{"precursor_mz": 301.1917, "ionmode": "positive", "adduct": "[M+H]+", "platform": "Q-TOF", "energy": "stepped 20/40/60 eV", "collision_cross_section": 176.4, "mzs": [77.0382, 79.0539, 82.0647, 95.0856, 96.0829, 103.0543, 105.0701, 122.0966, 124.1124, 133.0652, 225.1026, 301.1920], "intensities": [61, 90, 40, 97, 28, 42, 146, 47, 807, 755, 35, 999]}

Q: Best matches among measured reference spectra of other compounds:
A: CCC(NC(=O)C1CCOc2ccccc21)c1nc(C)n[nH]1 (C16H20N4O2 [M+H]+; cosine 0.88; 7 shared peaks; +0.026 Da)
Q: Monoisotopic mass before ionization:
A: 300.1838
Q: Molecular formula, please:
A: C18H24N2O2
Q: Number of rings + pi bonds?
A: 8
Q: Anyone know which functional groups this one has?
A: amide, secondary amine, benzene ring, pyrrolidine
Q: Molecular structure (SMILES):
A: O=C(NCc1cccc2c1OCC2)C12CCCCC1NCC2
